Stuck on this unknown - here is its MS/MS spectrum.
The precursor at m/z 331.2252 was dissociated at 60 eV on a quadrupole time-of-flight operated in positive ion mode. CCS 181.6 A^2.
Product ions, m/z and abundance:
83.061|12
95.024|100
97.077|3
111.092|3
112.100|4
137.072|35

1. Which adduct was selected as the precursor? [M+H]+
2. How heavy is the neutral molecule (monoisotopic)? 330.2168
3. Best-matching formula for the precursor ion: C17H27N6O+
4. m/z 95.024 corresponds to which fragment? C4H3N2O+
5. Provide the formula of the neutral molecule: C17H26N6O
6. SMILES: CCCn1cc(C(=O)N2CCN(CC)C(c3nccn3C)C2)cn1
